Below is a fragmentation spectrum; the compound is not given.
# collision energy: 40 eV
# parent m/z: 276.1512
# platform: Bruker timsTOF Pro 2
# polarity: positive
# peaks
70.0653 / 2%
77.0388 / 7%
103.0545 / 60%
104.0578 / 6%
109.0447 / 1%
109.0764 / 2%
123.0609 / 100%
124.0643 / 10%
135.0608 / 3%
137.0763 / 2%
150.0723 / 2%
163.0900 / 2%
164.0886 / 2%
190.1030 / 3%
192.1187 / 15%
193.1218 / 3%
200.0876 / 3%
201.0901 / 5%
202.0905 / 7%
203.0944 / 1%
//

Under [M+H]+, neutral M equals 276.1512 - 1.0073 = 275.1439 Da.
Against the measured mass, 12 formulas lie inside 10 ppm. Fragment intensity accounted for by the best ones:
C15H18FN3O +1.9 ppm, 90%
C12H19F2N3O2 -2.2 ppm, 55%
C8H15F2N9 +7.5 ppm, 87%
Best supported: C15H18FN3O, mass error +1.9 ppm, RDBE 8.
The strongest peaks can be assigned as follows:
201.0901 C11H11N3O+, loss of C4H8F
192.1187 C12H15FN+, loss of C3H4N2O
135.0608 C9H8F+, loss of C6H11N3O
123.0609 C8H8F+, loss of C7H11N3O
103.0545 C8H7+, loss of C7H12FN3O
77.0388 C6H5+, loss of C9H14FN3O; phenyl
Substructure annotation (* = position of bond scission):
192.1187 *CN(CCc1cccc(F)c1)C1CC1
123.0609 *CCc1cccc(F)c1
103.0545 *CCc1cccc(*)c1
77.0388 *c1cccc(*)c1
Everything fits Cc1nnc(CN(CCc2cccc(F)c2)C2CC2)o1, a C15H18FN3O molecule.
